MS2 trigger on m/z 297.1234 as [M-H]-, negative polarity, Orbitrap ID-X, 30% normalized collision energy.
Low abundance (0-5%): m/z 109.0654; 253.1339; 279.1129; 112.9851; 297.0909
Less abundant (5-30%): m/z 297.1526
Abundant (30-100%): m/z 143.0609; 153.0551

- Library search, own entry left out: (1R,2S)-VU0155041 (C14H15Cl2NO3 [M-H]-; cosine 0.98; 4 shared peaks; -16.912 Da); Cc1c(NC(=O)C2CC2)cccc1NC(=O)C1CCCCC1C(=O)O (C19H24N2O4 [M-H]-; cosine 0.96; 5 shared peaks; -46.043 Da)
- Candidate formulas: C10H23FN4OS2 (+3.2 ppm), C17H18N2O3 (-3.6 ppm), C8H20FN6O3P (-3.9 ppm); 17 CHNOPSFCl formulas within 5 ppm
- So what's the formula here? C17H18N2O3
- Major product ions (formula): 153.0551 C8H9O3-, 143.0609 C9H7N2-, 109.0654 C7H9O-
- Translate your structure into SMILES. O=C(O)C1CCCCC1C(=O)Nc1cnc2ccccc2c1
